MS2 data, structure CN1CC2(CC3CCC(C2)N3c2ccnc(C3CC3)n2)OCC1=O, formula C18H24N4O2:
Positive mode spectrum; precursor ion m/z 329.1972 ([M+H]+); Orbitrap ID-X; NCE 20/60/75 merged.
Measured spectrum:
dominant (> 30 %): [329.1969]
intermediate (5–30 %): [105.0697 136.0868 202.1337]
minor (≤ 5 %): [69.0446 79.0541 136.1119 162.1025]
